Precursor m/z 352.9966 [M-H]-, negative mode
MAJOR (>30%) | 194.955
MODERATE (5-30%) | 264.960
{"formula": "C14H15BrN2O2S", "groups": "thioether, benzene ring, pyrimidine, aryl bromide", "smiles": "CC(C)CSc1nc(O)cc(=O)n1-c1ccc(Br)cc1", "instrument": "Orbitrap ID-X", "collision_energy": "NCE 20%"}
